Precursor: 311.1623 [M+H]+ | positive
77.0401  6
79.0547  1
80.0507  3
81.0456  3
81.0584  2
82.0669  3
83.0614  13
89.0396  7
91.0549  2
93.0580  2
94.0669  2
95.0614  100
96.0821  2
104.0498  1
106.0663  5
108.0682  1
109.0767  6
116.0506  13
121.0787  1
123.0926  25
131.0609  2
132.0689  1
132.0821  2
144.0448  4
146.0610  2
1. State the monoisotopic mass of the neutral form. 310.1542
2. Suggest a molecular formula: C16H18N6O
3. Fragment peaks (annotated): 123.0926 C7H11N2+; 109.0767 C6H9N2+; 95.0614 C5H7N2+; 83.0614 C4H7N2+; 77.0401 C6H5+
4. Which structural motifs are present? amide, benzene ring, pyrazole
5. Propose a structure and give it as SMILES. Cc1cc(CC(C)NC(=O)c2cn(-c3ccccc3)nn2)n[nH]1
6. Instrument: Bruker timsTOF Pro 2
7. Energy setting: 60 eV
8. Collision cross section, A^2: 180.8
